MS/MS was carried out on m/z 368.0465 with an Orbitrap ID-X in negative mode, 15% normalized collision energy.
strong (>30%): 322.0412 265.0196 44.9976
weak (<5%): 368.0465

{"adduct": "[M+HCOO]-", "neutral_mass": "323.0495", "formula": "C14H14ClN3O2S", "smiles": "CNC(=O)c1nc(C(=O)NCCc2ccc(Cl)cc2)cs1", "name": "N4-[2-(4-CHLOROPHENYL)ETHYL]-N2-METHYL-1,3-THIAZOLE-2,4-DICARBOXAMIDE"}
